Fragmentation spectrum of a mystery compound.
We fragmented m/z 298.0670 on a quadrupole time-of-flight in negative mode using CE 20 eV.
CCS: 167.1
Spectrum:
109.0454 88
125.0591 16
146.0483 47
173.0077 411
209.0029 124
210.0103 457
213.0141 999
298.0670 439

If [M-H]- is correct, the neutral compound is 298.0670 + 1.0073 = 299.0743 Da.
The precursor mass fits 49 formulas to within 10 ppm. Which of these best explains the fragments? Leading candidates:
C6H13F4N3O6 +0.8 ppm, 100%
C12H14FN3O3S +1.0 ppm, 100%
C12H12ClF2N5 -2.2 ppm, 100%
C7H9F4N7O2 -3.7 ppm, 100%
Coverage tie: C12H14FN3O3S and C6H13F4N3O6. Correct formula C12H14FN3O3S, mass error +1.0 ppm, RDBE 7.
Given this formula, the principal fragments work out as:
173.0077 C7H6FO2S-, loss of C5H7N3O
109.0454 C7H6F-, loss of C5H7N3O3S
Observed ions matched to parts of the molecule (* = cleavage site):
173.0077 *S(=O)(=O)c1c(C)cccc1F
109.0454 *c1c(C)cccc1F
Record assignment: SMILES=Cc1cccc(F)c1S(=O)(=O)Nc1nnc(C(C)C)o1; formula=C12H14FN3O3S
